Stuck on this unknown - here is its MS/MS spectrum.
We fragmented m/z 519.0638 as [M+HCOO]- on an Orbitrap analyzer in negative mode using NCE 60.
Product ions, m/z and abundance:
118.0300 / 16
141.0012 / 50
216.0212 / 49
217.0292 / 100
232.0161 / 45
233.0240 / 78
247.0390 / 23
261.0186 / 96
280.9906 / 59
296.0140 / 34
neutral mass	474.0652
precursor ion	C23H20ClN2O8S-
formula	C22H19ClN2O6S
groups	amide; methoxy; aniline nitrogen; sulfonamide; benzene ring; aryl chloride
smiles	COc1ccc(Cl)cc1N(CC(=O)Nc1ccc2c(c1)OCO2)S(=O)(=O)c1ccccc1
